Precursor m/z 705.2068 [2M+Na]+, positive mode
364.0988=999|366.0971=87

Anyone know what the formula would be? C19H19NO3S
Fragment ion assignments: 364.0988 C19H19NNaO3S+
Which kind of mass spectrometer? Bruker timsTOF Pro 2
CE: 20/40/60 eV combined
CCS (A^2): 246.3
